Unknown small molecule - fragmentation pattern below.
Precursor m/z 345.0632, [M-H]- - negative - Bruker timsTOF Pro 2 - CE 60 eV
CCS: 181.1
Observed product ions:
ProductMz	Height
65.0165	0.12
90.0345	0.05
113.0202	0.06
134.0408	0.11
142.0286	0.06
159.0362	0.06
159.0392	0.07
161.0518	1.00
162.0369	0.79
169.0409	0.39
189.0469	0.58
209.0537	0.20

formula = C16H12F2N4OS
smiles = c1ccc(F)c(F)c1CCC(=O)Nc1nnc(-c2ccccn2)s1
